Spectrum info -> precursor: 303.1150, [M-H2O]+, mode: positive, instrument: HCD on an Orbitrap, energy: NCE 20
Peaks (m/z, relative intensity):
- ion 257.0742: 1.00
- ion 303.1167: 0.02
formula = C14H19N5O2S
rdbe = 8
